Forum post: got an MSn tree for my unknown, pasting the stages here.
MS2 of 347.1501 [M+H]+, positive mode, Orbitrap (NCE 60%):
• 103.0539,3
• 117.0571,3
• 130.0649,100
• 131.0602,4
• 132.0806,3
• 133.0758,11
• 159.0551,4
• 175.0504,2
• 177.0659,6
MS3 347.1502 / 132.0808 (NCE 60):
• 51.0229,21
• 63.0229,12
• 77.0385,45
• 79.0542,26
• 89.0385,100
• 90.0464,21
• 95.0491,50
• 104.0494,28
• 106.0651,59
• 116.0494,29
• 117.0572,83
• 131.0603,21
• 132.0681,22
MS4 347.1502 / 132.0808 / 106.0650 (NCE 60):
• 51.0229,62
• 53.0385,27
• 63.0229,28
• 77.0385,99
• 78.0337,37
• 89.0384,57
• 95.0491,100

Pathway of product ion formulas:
C20H19N4O2+, minus C11H9N3O2 gives C9H10N+, minus C2H2 gives C7H8N+
Predicted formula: C20H18N4O2. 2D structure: CNC(=O)c1cc2cc(NC(=O)Cc3c[nH]c4ccccc34)ccc2[nH]1.
